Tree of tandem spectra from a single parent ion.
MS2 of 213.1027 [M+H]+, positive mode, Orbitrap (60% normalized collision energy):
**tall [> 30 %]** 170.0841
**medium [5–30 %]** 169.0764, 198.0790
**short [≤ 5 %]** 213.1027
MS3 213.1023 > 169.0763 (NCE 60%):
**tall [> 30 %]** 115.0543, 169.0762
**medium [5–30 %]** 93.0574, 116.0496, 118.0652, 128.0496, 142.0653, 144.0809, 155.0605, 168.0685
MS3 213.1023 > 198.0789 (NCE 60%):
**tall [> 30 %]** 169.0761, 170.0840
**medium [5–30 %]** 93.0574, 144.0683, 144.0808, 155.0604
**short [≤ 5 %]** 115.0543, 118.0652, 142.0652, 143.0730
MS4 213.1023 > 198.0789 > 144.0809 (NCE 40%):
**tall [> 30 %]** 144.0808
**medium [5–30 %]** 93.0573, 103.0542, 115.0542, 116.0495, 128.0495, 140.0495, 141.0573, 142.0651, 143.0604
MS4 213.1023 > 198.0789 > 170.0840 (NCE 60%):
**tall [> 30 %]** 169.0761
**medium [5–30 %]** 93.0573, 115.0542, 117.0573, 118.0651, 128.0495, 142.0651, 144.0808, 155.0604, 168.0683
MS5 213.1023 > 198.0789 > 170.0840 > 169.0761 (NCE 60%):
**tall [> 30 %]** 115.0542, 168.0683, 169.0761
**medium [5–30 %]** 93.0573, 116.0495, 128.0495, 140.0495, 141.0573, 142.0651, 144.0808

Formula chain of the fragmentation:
C13H13N2O+ -(C2H4O)-> C11H9N2+
C13H13N2O+ -(CH3)-> C12H10N2O+ -(CO)-> C11H10N2+ -(H)-> C11H9N2+
FORMULA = C13H12N2O
CLASS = Alkaloids and derivatives > Harmala alkaloids
SMILES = COc1ccc2c(c1)[nH]c1c(C)nccc12
NAME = Harmine
